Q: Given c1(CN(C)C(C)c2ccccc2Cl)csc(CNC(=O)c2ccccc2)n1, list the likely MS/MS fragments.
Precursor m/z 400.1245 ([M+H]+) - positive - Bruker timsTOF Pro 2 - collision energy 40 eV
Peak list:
mz,intensity,formula
77.0390,5,C6H5+
98.0063,12,C4H4NS+
103.0545,22,C8H7+
105.0339,100,C7H5O+
112.0218,4,C5H6NS+
127.0327,4,C5H7N2S+
134.0606,29,C8H8NO+
139.0313,70,C8H8Cl+
231.0590,82,C12H11N2OS+
245.0746,4,C13H13N2OS+
262.1010,3,C13H16N3OS+
